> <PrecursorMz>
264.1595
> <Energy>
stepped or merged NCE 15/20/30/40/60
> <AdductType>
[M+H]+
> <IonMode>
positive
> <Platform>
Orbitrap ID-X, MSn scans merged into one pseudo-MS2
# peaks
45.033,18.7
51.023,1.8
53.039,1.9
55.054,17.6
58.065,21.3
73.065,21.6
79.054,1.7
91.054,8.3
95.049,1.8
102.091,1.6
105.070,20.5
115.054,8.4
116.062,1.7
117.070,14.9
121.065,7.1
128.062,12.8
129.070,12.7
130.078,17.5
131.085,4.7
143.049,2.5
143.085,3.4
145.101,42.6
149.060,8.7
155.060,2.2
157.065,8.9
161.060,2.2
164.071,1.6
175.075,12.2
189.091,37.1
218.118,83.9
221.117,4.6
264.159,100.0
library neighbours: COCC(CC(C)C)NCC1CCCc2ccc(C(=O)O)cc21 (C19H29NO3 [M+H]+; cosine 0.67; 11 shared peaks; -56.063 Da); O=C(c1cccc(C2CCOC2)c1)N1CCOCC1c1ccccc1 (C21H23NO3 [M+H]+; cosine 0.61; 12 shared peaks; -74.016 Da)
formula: C15H21NO3
smiles: CCOC1CCNC(c2ccc(C(=O)OC)cc2)C1
